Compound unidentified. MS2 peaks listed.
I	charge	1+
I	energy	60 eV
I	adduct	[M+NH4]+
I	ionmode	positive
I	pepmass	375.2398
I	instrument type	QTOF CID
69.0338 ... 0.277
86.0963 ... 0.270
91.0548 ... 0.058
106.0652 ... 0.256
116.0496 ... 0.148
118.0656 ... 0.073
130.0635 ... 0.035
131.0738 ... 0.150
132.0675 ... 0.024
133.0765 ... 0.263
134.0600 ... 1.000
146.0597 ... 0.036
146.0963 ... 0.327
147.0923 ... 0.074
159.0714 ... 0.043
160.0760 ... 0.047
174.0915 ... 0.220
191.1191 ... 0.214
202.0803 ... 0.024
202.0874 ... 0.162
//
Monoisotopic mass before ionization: 357.2052. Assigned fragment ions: 146.0963 C10H12N+, 134.0600 C8H8NO+, 133.0765 C8H9N2+, 86.0963 C5H12N+, 69.0338 C4H5O+. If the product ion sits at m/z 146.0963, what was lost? C10H19N3O3. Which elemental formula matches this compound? C20H27N3O3. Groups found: amide, benzene ring, piperidine. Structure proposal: C(=O)(c1ccccc1N(C)C(=O)C1CC1)N1CCC(CNC(C)=O)CC1.
